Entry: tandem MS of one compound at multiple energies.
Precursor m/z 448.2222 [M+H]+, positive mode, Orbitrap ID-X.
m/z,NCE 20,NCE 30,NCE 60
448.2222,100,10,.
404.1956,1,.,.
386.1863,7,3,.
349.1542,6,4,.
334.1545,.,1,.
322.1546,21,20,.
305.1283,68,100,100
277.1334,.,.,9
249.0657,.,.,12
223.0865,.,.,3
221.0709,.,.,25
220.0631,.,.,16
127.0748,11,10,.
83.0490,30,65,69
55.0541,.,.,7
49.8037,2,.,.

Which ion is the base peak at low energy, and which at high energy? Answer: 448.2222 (C26H30N3O4+) and 305.1283 (C19H17N2O2+), respectively.
Main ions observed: 322.1546 C19H20N3O2+, 305.1283 C19H17N2O2+, 249.0657 C15H9N2O2+, 221.0709 C14H9N2O+, 220.0631 C14H8N2O+, 127.0748 C7H11O2+, 83.0490 C5H7O+. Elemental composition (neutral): C26H29N3O4. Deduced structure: CC(C)Cn1c(=O)c(-c2ccc(C(=O)N3CCC4(CC3)OCCO4)cc2)nc2ccccc21. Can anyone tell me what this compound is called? 3-(4-{1,4-DIOXA-8-AZASPIRO[4.5]DECANE-8-CARBONYL}PHENYL)-1-(2-METHYLPROPYL)-1,2-DIHYDROQUINOXALIN-2-ONE.
